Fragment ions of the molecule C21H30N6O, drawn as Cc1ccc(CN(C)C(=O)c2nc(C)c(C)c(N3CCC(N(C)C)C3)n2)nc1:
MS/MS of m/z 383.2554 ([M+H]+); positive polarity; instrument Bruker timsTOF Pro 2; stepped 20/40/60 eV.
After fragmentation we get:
intense: 383.2571 [C21H31N6O+]
moderate: 106.0662 [C7H8N+],163.0886 [C9H11N2O+],176.1175 [C10H14N3+],189.1147 [C10H13N4+],203.1301 [C11H15N4+],204.1367,338.1990 [C19H24N5O+]
CCS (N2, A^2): 193.6
